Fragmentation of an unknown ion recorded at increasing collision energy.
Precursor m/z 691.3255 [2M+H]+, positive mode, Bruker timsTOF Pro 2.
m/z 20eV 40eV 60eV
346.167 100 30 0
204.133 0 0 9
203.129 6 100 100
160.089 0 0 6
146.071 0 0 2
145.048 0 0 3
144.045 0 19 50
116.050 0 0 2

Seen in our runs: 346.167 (C20H20N5O+) tops the low-energy scan, 203.129 (C11H15N4+) tops the high-energy scan.
Fragments	346.167 C20H20N5O+, 203.129 C11H15N4+, 144.045 C9H6NO+
Formula	C20H19N5O
Smiles	N#Cc1cccnc1N1CCCN(C(=O)c2c[nH]c3ccccc23)CC1
